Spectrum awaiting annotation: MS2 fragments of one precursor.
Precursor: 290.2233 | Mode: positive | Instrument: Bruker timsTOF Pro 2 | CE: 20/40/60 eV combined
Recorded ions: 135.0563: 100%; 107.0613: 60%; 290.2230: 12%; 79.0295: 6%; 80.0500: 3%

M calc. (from [M+H]+): 290.2233 - 1.0073 = 289.2160 Da
Note: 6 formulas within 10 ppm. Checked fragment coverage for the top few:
C17H27N3O +2.1 ppm, 100%
C15H32NO2P -3.6 ppm, 98%
C16H32ClNO -4.2 ppm, 98%
C10H24FN9 +7.4 ppm, 61%
Equal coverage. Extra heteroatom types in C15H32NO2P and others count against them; C17H27N3O stands (+2.1 ppm, RDBE 6).
Interpreting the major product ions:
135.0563 C7H7N2O+, loss of C10H21N
107.0613 C6H7N2+, loss of C11H21NO
80.0500 C5H6N+, loss of C12H22N2O
79.0295 C4H3N2+, loss of C13H25NO
Substructures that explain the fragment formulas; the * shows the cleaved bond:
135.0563 *C(=O)CCc1cnccn1
107.0613 *CCc1cnccn1
79.0295 *c1cnccn1
The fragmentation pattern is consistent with CCCC1(CCC)CCCN1C(=O)CCc1cnccn1, formula C17H27N3O.
